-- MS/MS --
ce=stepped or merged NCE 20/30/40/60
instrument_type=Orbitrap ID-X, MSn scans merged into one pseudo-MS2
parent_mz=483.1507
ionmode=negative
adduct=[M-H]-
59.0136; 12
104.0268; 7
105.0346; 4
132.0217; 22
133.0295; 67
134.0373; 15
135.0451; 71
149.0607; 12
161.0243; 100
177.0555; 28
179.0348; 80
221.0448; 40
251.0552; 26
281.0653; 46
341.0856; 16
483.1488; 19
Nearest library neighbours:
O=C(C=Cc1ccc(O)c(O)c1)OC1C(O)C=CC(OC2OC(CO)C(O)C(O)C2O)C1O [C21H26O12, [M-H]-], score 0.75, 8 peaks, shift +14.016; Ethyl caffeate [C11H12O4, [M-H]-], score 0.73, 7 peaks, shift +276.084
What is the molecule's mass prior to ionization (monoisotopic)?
484.1581
Candidate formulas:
C22H28O12 (-0.2 ppm), C16H25Cl2F3N10 (-2.7 ppm), C18H36Cl2FO7P (+4.1 ppm); 188 CHNOPSFCl formulas within 5 ppm
Give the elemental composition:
C22H28O12
Parent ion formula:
C22H27O12-
Major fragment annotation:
179.0348 C9H7O4-; 161.0243 C9H5O3-; 135.0451 C8H7O2-
Rings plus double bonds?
9
Tentative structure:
CC(COC1OC(COC(=O)C=Cc2ccc(O)c(O)c2)C(O)C(O)C1O)C1(O)COC(=O)C1
